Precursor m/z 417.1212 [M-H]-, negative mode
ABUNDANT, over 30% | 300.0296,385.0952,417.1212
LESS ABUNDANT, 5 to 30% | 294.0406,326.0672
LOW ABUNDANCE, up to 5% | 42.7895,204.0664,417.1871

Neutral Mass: 418.1295
Formula: C21H23ClN2O5
Fragments: 385.0952 C20H18ClN2O4-; 326.0672 C14H15ClN2O5-
Neutral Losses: CH4O (methanol) to 385.0952
Smiles: COC(=O)C(Cc1ccccc1)NC(=O)c1cnc(OC2CCOCC2)c(Cl)c1
Instrument: Orbitrap ID-X
Collision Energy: NCE 20%
